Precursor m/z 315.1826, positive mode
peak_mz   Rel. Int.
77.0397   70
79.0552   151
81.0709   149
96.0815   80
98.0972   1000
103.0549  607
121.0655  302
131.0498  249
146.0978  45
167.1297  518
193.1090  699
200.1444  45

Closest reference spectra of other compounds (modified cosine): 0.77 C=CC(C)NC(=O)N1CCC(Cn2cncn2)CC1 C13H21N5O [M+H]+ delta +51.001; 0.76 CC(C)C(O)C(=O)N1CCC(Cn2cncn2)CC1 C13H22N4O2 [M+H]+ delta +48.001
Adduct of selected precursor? [M+H]+
Molecular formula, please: C17H22N4O2
Which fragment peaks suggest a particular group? 77.0397 = phenyl
Key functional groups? amide, alcohol, benzene ring, piperidine
Write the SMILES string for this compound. O=C(C(O)Cc1ccccc1)N1CCCC(Cn2cncn2)C1
Which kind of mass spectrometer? Bruker timsTOF Pro 2
Which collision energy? 40 eV
CCS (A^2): 169.6
